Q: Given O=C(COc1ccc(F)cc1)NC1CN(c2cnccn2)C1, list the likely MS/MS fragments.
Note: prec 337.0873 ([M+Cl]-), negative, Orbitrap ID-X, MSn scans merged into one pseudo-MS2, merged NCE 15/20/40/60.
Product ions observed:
High: 215.1188, 337.0876, 146.0248, 120.0453, 319.0766 | Mid: 160.0640, 41.9983, 98.0246, 241.0983 | Low: 164.0349, 82.0171, 188.1078, 111.0245, 189.0707, 222.0237, 301.1117, 168.0461, 67.0301
